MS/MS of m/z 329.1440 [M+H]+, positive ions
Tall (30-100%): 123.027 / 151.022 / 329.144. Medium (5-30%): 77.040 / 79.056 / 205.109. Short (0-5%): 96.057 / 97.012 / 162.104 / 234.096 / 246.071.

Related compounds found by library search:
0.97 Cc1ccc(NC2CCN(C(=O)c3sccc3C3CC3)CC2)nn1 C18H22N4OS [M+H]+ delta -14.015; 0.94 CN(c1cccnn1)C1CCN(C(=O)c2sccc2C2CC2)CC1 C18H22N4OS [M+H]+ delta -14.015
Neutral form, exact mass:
328.1358
Q: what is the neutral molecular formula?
C17H20N4OS
Elemental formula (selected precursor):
C17H21N4OS+
Calc. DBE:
10
Deduced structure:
O=C(c1sccc1C1CC1)N1CCC(Nc2cccnn2)CC1
Instrument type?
Bruker timsTOF Pro 2
Which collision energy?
20/40/60 eV combined
Collision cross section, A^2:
174.6
